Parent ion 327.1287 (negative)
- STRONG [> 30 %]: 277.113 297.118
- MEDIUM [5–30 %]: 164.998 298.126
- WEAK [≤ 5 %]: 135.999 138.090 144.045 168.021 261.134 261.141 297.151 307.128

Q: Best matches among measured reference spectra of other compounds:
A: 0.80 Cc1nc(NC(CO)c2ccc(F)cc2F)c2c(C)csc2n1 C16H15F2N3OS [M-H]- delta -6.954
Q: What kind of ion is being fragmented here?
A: [M-H]-
Q: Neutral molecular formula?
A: C16H22ClFN2O2
Q: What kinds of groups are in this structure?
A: amide, alcohol, tertiary amine, benzene ring, piperidine, aryl fluoride, aryl chloride
Q: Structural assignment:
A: CN1CCC(CC(=O)NC(CO)c2cccc(Cl)c2F)CC1
Q: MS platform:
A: Bruker timsTOF Pro 2
Q: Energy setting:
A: 20 eV
Q: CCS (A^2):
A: 181.8
